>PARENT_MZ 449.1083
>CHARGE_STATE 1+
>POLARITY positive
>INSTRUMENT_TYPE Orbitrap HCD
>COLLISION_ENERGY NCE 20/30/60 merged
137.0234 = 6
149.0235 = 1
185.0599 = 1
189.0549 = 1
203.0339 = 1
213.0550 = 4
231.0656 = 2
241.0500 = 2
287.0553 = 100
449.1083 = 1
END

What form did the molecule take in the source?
[M]+
State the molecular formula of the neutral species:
C21H21O11+
Looking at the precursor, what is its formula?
C21H21O11+
Fragmentation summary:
287.0553 C15H11O6+
Pathway, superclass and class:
Shikimates and Phenylpropanoids / Flavonoids
Structure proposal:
OCC1OC(Oc2cc3c(O)cc(O)cc3[o+]c2-c2ccc(O)c(O)c2)C(O)C(O)C1O
Where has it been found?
Vitis vinifera, Vaccinium myrtillus, Allium cepa, Punica granatum and 182 more
